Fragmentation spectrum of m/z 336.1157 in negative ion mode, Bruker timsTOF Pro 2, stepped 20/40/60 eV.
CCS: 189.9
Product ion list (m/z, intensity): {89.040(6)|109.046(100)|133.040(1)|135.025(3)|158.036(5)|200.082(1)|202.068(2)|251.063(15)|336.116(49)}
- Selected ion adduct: [M-H]-
- Neutral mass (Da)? 337.1227
- Formulas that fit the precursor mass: C19H16FN3O2 (+1.0 ppm), C14H25ClNO4P (+5.9 ppm), C14H22F2NO4P (-7.3 ppm); 59 CHNOPSFCl formulas within 10 ppm
- Empirical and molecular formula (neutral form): C19H16FN3O2
- Annotated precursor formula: C19H15FN3O2-
- Which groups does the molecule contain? amide; benzene ring; aryl fluoride
- Top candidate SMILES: O=C(Cc1cccc(F)c1)Nc1cccc(-c2noc(C3CC3)n2)c1
